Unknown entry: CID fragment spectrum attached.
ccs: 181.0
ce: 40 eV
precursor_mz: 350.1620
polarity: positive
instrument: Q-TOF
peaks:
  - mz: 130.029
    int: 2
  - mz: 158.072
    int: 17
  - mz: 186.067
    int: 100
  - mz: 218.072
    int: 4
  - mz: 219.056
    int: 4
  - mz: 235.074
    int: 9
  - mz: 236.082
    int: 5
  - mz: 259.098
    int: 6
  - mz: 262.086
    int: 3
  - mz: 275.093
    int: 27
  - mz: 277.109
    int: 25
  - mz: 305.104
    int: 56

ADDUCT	[M+H]+
NEUTRAL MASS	349.1539
PRECURSOR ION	C19H20N5O2+
FRAGMENTS	305.104 C17H13N4O2+, 275.093 C16H11N4O+, 186.067 C10H8N3O+
NEUTRAL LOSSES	C2H7N (dimethylamine or ethylamine) to 305.104
FORMULA	C19H19N5O2
RDBE	13
GROUPS	amide, benzene ring
SMILES	Cc1nc(-c2cccc(C(=O)Nc3cccc(C(=O)N(C)C)c3)c2)n[nH]1
